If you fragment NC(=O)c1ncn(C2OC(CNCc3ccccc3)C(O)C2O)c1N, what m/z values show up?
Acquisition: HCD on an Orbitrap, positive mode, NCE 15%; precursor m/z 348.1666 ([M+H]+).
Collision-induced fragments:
strong (>30%): 222.1127 [C12H16NO3+]
medium (5-30%): 127.0613 [C4H7N4O+]
weak (<5%): 91.0543 [C7H7+] 120.0806 [C8H10N+] 186.0915 [C12H12NO+] 193.0721 [C8H9N4O2+] 204.1022 [C12H14NO2+]
